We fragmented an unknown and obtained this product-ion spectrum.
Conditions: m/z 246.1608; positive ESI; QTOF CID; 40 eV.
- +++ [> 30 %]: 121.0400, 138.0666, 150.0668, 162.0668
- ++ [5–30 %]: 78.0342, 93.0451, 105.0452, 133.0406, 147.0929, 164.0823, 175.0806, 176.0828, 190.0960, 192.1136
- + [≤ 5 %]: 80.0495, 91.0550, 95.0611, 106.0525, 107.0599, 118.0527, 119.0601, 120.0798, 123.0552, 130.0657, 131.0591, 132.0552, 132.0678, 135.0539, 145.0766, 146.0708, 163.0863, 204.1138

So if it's [M+H]+, the molecule itself is 246.1608 - 1.0073 = 245.1535 Da.
Considering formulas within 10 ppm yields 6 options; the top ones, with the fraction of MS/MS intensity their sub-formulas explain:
C14H19N3O +2.9 ppm, 96%
C12H24NO2P -3.8 ppm, 67%
C7H16FN9 +9.2 ppm, 77%
Unlike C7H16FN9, C14H19N3O can explain m/z 133.0406, namely as C7H5N2O+.
Fragment-based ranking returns C14H19N3O; error = +2.9 ppm, RDBE = 7.
Explained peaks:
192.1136 C10H14N3O+, loss of C4H6
176.0828 C9H10N3O+, loss of C5H10
162.0668 C8H8N3O+, loss of C6H12
150.0668 C7H8N3O+, loss of C7H12
138.0666 C6H8N3O+, loss of C8H12
133.0406 C7H5N2O+, loss of C7H15N
121.0400 C6H5N2O+, loss of C8H15N
Note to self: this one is NC(=O)c1ccnc(N(CC2CC2)CC2CC2)c1, C14H19N3O.
